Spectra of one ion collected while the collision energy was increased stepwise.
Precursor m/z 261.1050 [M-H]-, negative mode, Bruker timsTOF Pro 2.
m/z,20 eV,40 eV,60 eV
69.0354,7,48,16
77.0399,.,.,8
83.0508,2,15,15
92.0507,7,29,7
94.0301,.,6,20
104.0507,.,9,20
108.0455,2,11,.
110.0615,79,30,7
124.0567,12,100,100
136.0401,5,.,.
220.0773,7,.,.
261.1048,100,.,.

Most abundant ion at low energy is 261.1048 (C14H14FN2O2-); at high energy it is 124.0567 (C7H7FN-).
Fragments: 124.0567 C7H7FN-, 110.0615 C6H8NO-, 108.0455 C6H6NO-, 104.0507 C7H6N-, 94.0301 C5H4NO-, 92.0507 C6H6N-
Formula: C14H15FN2O2
Smiles: O=C(Cc1c(C)noc1C)Nc1ccc(C)c(F)c1
